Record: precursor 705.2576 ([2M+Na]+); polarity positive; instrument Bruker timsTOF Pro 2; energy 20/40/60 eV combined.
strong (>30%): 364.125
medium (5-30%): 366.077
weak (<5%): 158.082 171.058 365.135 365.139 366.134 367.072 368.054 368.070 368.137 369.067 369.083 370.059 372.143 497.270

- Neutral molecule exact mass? 341.1351
- Which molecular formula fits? C16H18F3N3O2
